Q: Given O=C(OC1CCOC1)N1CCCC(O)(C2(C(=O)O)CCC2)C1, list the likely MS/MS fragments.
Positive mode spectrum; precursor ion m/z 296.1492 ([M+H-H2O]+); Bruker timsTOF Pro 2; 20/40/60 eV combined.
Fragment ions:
DOMINANT, over 30%	136.113 [C9H14N+], 164.108 [C10H14NO+], 182.118 [C10H16NO2+], 296.149 [C15H22NO5+]
INTERMEDIATE, 5 to 30%	71.050 [C4H7O+], 108.082 [C7H10N+], 122.097 [C8H12N+], 152.071 [C8H10NO2+], 180.103 [C10H14NO2+], 208.097 [C11H14NO3+], 226.108 [C11H16NO4+], 250.144 [C14H20NO3+]
Ion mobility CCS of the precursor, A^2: 167.2
